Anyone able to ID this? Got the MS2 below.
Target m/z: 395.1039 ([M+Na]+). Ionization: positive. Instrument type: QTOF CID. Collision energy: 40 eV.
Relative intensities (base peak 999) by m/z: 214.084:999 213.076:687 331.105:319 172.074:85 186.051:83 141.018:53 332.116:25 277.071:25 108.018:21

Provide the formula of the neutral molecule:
C19H20N2O4S
Output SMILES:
CS(=O)C1(CNC(=O)c2ccc(COc3ccccc3C#N)o2)CCC1
